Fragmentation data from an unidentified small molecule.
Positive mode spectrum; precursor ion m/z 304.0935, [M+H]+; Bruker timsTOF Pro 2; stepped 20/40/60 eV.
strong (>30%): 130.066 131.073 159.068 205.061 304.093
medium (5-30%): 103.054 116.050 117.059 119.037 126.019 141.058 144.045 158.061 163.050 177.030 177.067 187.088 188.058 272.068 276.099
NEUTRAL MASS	303.0855
PRECURSOR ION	C14H14N3O5+
FRAGMENTS	205.061 C10H9N2O3+, 159.068 C10H9NO+, 130.066 C9H8N+
FORMULA	C14H13N3O5
RDBE	10
GROUPS	amide, methoxy, nitro, benzene ring
SMILES	COc1cc(C(=O)N2CCCc3ccc([N+](=O)[O-])cc32)on1
